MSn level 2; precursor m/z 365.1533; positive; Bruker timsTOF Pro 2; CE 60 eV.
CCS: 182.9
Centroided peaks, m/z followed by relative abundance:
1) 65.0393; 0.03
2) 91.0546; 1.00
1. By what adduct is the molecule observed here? [M+H]+
2. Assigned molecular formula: C18H24N2O4S
3. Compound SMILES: CC1CCS(=O)(=O)CCN1C(=O)C1CC(=O)N(Cc2ccccc2)C1
